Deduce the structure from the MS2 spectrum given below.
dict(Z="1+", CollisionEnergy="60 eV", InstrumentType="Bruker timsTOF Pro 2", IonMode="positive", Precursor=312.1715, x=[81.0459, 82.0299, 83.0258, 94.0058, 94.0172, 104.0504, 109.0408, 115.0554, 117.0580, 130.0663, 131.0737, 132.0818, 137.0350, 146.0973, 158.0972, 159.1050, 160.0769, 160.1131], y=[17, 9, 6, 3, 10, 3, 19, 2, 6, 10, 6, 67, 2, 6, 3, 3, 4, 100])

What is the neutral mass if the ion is [M+H]+? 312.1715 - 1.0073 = 311.1642 Da.
Filtering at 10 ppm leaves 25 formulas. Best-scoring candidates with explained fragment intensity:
C15H22FN3O3 -1.0 ppm, 100%
C18H21N3O2 +2.7 ppm, 98%
C13H22ClN7 +5.5 ppm, 93%
C11H18FN9O +7.7 ppm, 97%
C15H25N3O2S -8.1 ppm, 98%
Tie-break: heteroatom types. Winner C18H21N3O2 (+2.7 ppm, RDBE 10); runner-up C15H22FN3O3 needs more element kinds.
Which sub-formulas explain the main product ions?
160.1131 C11H14N+, loss of C7H8N2O2
146.0973 C10H12N+, loss of C8H10N2O2
132.0818 C9H10N+, loss of C9H12N2O2
131.0737 C9H9N+, loss of C9H13N2O2
130.0663 C9H8N+, loss of C9H14N2O2
109.0408 C5H5N2O+, loss of C13H17NO
94.0172 C4H2N2O+, loss of C14H20NO
82.0299 C4H4NO+, loss of C14H18N2O
81.0459 C4H5N2+, loss of C14H17NO2
Possible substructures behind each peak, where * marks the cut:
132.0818 *c1ccc2c(c1)CCCN2*
131.0737 *c1ccc2c(c1)CCCN2*
130.0663 *c1ccc2c(c1)CCCN2*
109.0408 *c1ccc(OC)nn1
Identified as 1-(6-methoxypyridazine-3-carbonyl)-6-(propan-2-yl)-1,2,3,4-tetrahydroquinoline (C18H21N3O2); SMILES: COc1ccc(C(=O)N2CCCc3cc(C(C)C)ccc32)nn1
